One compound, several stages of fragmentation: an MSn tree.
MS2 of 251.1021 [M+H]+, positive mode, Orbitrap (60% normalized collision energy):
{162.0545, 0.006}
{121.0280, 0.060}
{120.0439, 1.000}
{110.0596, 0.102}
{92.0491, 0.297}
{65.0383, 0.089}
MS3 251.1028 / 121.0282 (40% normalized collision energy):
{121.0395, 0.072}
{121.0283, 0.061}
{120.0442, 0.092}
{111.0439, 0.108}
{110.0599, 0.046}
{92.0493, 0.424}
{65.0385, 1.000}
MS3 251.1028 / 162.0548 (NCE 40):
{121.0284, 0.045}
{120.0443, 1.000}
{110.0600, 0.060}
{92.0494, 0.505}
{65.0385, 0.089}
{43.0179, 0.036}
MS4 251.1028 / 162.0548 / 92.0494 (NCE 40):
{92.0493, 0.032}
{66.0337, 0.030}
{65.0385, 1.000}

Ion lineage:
C12H15N2O4+, minus C3H7NO2 gives C9H8NO2+, minus C3H2O2 gives C6H6N+
formula	C12H14N2O4
smiles	CC(=O)Nc1ccc(C(=O)N(C)CC(=O)O)cc1
